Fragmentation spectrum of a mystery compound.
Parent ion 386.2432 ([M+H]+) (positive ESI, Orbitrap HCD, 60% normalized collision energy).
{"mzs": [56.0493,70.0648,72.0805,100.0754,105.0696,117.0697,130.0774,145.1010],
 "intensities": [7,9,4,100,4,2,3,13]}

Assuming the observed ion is [M+H]+, M is 386.2432 - 1.0073 = 385.2359 Da.
The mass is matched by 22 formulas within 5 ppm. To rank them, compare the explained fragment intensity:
C17H32ClN7O +0.6 ppm, 100%
C16H32N7O2P +1.1 ppm, 100%
C22H31N3O3 -1.6 ppm, 100%
C15H28FN9O2 +2.4 ppm, 100%
C15H31N9OS -3.4 ppm, 100%
Fragment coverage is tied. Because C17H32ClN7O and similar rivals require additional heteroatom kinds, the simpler C22H31N3O3 is chosen (-1.6 ppm; RDBE 9).
Candidate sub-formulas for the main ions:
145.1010 C11H13+, loss of C11H19N3O3
100.0754 C5H10NO+, loss of C17H22N2O2; methylene-morpholinium
72.0805 C4H10N+, loss of C18H22N2O3
70.0648 C4H8N+, loss of C18H24N2O3
56.0493 C3H6N+, loss of C19H26N2O3
Match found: C22H31N3O3 / c1c(C)cc(C)cc1C1(C(=O)N2CCN(C(=O)CN3CCOCC3)CC2)CC1
